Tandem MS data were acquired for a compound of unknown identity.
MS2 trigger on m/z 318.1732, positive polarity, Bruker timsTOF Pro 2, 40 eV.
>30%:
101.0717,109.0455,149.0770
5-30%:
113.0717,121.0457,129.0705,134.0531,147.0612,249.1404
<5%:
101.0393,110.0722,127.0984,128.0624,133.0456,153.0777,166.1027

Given [M+H]+, one obtains M = 318.1732 - 1.0073 = 317.1659 Da.
23 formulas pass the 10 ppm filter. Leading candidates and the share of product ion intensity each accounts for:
C13H21F2N5O2 -1.3 ppm, 91%
C16H20FN5O +2.3 ppm, 100%
C14H25FN3O2P -2.9 ppm, 88%
C13H24FN5OS -8.3 ppm, 91%
C9H25FN5O4P +9.8 ppm, 68%
Selected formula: C16H20FN5O (error +2.3 ppm, RDBE 9).
The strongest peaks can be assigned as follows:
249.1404 C14H18FN2O+, loss of C2H3N3
149.0770 C10H10F+, loss of C6H11N5O
147.0612 C10H8F+, loss of C6H13N5O
134.0531 C9H7F+, loss of C7H14N5O
121.0457 C8H6F+, loss of C8H15N5O
109.0455 C7H6F+, loss of C9H15N5O; fluorobenzyl
101.0717 C4H9N2O+, loss of C12H12FN3
Which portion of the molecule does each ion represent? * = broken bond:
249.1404 *CC(C)NC(=O)NCC1(c2cccc(F)c2)CC1
149.0770 *CC1(c2cccc(F)c2)CC1
147.0612 *CC1(c2cccc(F)c2)CC1
134.0531 *C1(c2cccc(F)c2)CC1
Spectrum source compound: CC(Cn1cncn1)NC(=O)NCC1(c2cccc(F)c2)CC1, C16H20FN5O.
